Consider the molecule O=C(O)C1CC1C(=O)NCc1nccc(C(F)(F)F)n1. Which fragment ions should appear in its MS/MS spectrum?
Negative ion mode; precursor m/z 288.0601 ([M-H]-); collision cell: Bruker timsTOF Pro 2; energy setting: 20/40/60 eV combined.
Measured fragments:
- intense: 288.061 [C11H9F3N3O3-] 244.071 [C10H9F3N3O-]
- moderate: 270.050 [C11H7F3N3O2-] 224.064 [C10H8F2N3O-] 217.060 [C9H8F3N2O-] 197.053 [C9H7F2N2O-] 176.045 [C6H5F3N3-] 136.031 [C6H3FN3-]
- faint: 226.060 [C10H7F3N3-] 162.028 156.037 [C6H4F2N3-] 147.017 [C5H2F3N2-] 129.026 [C5H3F2N2-] 109.021 [C5H2FN2-]
Collision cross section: 162.9
